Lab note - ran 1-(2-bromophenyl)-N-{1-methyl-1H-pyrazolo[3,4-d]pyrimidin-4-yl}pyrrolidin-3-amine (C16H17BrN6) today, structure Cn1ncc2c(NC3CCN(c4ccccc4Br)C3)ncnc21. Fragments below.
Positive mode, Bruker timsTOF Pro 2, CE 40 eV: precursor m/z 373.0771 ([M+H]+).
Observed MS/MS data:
174.078:1.00 <C8H8N5+>; 202.109:0.24 <C10H12N5+>; 188.094:0.09 <C9H10N5+>; 183.976:0.08 <C7H7BrN+>; 224.007:0.06 <C10H11BrN+>; 190.109:0.05 <C9H12N5+>; 144.081:0.04 <C10H10N+>; 373.077:0.03 <C16H18BrN6+>; 145.088:0.03 <C10H11N+>; 181.961:0.03 <C7H5BrN+>; 117.058:0.03 <C8H7N+>; 150.078:0.02 <C6H8N5+>
CCS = 173.8
